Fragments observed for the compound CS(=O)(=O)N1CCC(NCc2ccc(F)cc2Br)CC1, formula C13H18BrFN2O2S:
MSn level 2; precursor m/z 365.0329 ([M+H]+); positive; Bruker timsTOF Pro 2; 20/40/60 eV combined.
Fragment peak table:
{84.081, 5} [C5H10N+]
{107.029, 5} [C7H4F+]
{108.037, 13} [C7H5F+]
{162.058, 5} [C6H12NO2S+]
{186.956, 100} [C7H5BrF+]
{365.033, 34} [C13H19BrFN2O2S+]
Collision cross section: 168.4
